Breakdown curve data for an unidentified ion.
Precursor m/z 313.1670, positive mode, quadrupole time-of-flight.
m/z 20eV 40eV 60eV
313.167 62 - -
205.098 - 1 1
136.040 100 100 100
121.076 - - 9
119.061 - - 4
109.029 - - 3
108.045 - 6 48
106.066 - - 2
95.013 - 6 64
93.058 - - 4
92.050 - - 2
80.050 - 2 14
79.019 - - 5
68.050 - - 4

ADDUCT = [M+H]+
FORMULA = C17H20N4O2
SMILES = Cc1ccncc1N1CCN(C(=O)c2ccc(=O)n(C)c2)CC1
